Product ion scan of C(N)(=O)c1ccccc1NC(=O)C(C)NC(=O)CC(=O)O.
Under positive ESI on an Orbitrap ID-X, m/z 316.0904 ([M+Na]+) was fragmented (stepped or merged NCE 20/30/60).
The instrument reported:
70.0650: 4.7 (C4H8N+)
165.0544: 4.3
254.0894: 5.7 (C12H13N3NaO2+)
272.1008: 100.0 (C12H15N3NaO3+)
316.0902: 8.4 (C13H15N3NaO5+)
